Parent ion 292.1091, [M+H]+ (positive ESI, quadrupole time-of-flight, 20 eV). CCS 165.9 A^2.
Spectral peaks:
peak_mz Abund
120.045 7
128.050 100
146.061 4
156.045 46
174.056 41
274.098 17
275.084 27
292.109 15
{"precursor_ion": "C17H14N3O2+", "formula": "C17H13N3O2", "smiles": "NC(=O)c1cccc(NC(=O)c2nccc3ccccc23)c1"}
